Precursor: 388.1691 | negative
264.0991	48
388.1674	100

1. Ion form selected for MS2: [M-H]-
2. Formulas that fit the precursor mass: C21H20FN7 (-0.1 ppm), C13H30ClFN5O3P (+1.3 ppm), C21H28NO4P (+2.0 ppm); 49 CHNOPSFCl formulas within 5 ppm
3. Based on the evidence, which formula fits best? C21H20FN7
4. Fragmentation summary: 264.0991 C13H10N7-
5. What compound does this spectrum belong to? ilginatinib
6. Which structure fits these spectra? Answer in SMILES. CC(Nc1cc(-c2cnn(C)c2)cc(Nc2cnccn2)n1)c1ccc(F)cc1
7. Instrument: Orbitrap ID-X
8. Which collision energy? NCE 20/45/60 merged
